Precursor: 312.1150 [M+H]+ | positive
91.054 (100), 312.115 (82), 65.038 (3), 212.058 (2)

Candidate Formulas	C19H18ClNO (+0.1 ppm), C10H14FN9S (+0.1 ppm), C14H18ClF4N (+4.3 ppm); 22 CHNOPSFCl formulas within 5 ppm
Formula	C19H18ClNO
Fragments	91.054 C7H7+
Diagnostic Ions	91.054 = benzyl/tropylium
Smiles	O=C1C=C(NCc2ccccc2)CC(c2ccc(Cl)cc2)C1
Instrument	Orbitrap ID-X
Collision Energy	stepped or merged NCE 20/45/60
